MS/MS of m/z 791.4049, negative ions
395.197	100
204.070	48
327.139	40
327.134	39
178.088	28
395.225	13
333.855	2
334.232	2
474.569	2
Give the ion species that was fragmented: [2M-H]-. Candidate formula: C23H28N2O4. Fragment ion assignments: 395.197 C23H27N2O4-; 327.134 C18H19N2O4-; 178.088 C10H12NO2-. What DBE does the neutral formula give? 11. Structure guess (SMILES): O=C(NCc1ccccc1OC1CCCC1)N1CCOC(c2cccc(O)c2)C1. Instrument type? Bruker timsTOF Pro 2. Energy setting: 40 eV. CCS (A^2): 268.9.
